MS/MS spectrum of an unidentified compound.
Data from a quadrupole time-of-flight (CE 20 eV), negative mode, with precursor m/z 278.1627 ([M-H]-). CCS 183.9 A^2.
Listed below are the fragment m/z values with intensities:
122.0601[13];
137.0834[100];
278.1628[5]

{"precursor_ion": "C13H20N5O2-", "fragments": "137.0834 C6H9N4-, 122.0601 C7H8NO-", "formula": "C13H21N5O2", "rdbe": "6", "smiles": "C1CCC1(COC)NC(=O)Nc1cnc(N(C)C)nc1", "name": "1-[2-(dimethylamino)pyrimidin-5-yl]-3-[1-(methoxymethyl)cyclobutyl]urea"}
